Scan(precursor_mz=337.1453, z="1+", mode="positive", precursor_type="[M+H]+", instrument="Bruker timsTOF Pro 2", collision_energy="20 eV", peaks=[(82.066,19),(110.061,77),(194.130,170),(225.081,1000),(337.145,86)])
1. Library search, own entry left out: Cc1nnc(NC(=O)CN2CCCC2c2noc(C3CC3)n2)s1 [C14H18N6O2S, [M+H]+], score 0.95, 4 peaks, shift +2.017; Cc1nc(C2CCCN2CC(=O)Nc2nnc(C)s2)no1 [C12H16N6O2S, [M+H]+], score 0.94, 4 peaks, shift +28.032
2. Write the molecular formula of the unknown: C14H20N6O2S
3. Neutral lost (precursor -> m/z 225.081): C5H8N2O
4. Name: N-(5-methyl-1,3,4-thiadiazol-2-yl)-2-{2-[5-(propan-2-yl)-1,2,4-oxadiazol-3-yl]pyrrolidin-1-yl}acetamide
5. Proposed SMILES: Cc1nnc(NC(=O)CN2CCCC2c2noc(C(C)C)n2)s1
